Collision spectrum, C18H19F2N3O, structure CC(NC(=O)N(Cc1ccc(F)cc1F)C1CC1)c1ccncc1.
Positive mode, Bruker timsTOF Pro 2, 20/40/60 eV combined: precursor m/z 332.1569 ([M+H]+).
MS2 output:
149.0715 [100], 332.1580 [65], 127.0359 [33], 134.0479 [22], 79.0420 [17]
106.0529 [13], 106.0656 [8], 121.0762 [8]
Collision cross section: 178.2
